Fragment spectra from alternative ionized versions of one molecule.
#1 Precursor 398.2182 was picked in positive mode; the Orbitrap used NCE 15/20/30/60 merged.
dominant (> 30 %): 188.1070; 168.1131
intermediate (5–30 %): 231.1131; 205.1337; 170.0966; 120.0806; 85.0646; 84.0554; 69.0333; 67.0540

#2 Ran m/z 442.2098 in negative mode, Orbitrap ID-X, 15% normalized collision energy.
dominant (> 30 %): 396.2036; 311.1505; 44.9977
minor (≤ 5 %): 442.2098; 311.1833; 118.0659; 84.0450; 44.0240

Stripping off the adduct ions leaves 397.2109 from 398.2182 as [M+H]+, 397.2116 from 442.2098 as [M+HCOO]-.
Formula	C21H27N5O3
Fragments	from the [M+HCOO]- precursor, 396.2036 C21H26N5O3-; 311.1505 C17H19N4O2-
Smiles	O=C(Nc1cnn(CC2CCCO2)c1)NC(CN1CCCC1=O)c1ccccc1
